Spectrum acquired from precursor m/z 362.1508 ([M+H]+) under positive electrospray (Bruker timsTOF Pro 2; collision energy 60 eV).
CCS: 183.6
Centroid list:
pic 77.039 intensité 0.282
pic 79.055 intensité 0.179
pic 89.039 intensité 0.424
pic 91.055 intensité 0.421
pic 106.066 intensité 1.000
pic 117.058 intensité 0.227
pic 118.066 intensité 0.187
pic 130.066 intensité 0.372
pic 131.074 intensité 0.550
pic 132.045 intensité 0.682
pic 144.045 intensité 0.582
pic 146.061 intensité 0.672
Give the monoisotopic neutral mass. 361.1426. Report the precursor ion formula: C21H20N3O3+. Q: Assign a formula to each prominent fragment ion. 146.061 C9H8NO+; 144.045 C9H6NO+; 132.045 C8H6NO+; 131.074 C9H9N+; 106.066 C7H8N+. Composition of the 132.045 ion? C8H6NO+. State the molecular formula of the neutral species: C21H19N3O3. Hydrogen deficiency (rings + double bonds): 14. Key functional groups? amide, benzene ring, pyridine. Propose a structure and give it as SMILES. O=C(NCc1cccc(NC(=O)C2CC2)c1)c1cc2ccccc2c(=O)[nH]1.
